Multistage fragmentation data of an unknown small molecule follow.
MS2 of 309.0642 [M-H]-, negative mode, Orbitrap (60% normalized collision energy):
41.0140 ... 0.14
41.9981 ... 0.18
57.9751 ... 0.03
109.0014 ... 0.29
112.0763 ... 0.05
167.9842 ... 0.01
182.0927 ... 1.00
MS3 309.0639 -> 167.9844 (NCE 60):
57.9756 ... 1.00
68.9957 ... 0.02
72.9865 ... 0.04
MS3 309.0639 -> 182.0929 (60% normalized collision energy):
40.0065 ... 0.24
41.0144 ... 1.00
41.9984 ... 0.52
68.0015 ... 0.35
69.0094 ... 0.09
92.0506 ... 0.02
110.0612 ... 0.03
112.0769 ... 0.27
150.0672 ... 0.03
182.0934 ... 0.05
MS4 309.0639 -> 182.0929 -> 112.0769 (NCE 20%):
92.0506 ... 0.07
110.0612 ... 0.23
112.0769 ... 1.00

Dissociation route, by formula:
C10H12F3N4O2S- -(C7H11NO2)-> C3HF3N3S-
Question: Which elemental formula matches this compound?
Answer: C10H13F3N4O2S
Question: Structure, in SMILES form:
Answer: c1(NC(=O)N2CCC(CO)CC2)nnc(C(F)(F)F)s1
